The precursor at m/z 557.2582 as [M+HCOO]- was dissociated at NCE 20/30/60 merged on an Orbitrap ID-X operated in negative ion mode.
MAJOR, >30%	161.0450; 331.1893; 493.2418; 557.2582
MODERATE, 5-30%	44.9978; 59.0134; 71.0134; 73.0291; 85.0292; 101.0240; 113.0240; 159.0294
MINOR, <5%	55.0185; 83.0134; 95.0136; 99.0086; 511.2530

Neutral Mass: 512.2621
Diagnostic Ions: 113.0240 = hexuronic-acid or hexose ring fragment; 59.0134 = acetate or sugar cross-ring ion
Formula: C26H40O10
Np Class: Terpenoids / Diterpenoids
Groups: lactone; alcohol; glycoside
Name: 3-O-beta-D-Glucopyranosylandrographolide
Smiles: C=C1CCC2C(C)(CO)C(OC3OC(CO)C(O)C(O)C3O)CCC2(C)C1CC=C1C(=O)OCC1O
